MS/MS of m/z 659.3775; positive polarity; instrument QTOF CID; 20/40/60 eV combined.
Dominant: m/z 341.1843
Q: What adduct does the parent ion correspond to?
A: [2M+Na]+
Q: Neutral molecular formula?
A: C18H26N2O3
Q: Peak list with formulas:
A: 341.1843 C18H26N2NaO3+
